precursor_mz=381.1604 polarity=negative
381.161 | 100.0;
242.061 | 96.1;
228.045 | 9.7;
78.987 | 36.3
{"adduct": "[M-H]-", "formula": "C17H26N4O4S", "fragments": "242.061 C9H12N3O3S-, 228.045 C8H10N3O3S-, 78.987 CH3O2S-", "smiles": "N1(S(C)(=O)=O)CCc2c(ncn(CC(=O)NC3CCCCC3C)c2=O)C1", "instrument": "Bruker timsTOF Pro 2", "collision_energy": "20 eV", "ccs": "190.0"}
